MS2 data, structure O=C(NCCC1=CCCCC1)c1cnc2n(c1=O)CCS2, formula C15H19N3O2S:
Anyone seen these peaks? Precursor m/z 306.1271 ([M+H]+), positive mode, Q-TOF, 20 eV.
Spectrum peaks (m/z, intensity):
TALL [>30%]	181.007 [C7H5N2O2S+]; 198.033 [C7H8N3O2S+]; 210.034 [C8H8N3O2S+]; 306.127 [C15H20N3O2S+]
MEDIUM [5-30%]	109.102 [C8H13+]; 200.031
SHORT [<5%]	183.003; 212.030
Collision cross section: 170.4
